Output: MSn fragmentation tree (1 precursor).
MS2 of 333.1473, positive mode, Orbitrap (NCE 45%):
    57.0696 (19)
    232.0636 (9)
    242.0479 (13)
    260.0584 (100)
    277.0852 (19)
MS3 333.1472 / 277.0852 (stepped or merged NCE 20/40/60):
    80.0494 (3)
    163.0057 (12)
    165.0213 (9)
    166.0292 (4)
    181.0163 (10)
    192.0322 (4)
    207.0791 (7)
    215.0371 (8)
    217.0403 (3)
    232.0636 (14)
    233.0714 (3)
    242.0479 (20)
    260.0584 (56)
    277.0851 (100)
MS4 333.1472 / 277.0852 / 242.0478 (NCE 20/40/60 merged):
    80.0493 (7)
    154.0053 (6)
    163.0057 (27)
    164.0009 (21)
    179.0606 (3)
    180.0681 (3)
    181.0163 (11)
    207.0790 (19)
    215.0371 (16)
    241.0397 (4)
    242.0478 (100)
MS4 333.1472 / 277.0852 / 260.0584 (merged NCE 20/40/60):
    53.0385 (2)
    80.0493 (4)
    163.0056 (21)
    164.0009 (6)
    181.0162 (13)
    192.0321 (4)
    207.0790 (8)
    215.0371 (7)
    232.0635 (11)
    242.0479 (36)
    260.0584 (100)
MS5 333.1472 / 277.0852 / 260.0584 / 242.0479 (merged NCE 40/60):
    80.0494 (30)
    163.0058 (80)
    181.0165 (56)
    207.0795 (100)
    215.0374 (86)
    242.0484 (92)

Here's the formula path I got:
C17H22ClN4O+, minus C4H8 gives C13H14ClN4O+, minus H5NO gives C13H9ClN3+
C17H22ClN4O+, minus C4H8 gives C13H14ClN4O+, minus H3N gives C13H11ClN3O+, minus H2O gives C13H9ClN3+
1. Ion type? [M+H]+
2. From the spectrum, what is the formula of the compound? C17H21ClN4O
3. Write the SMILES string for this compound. O=C(NC(C)(C)C)C1CCN(c2cnc3cc(Cl)ccc3n2)C1
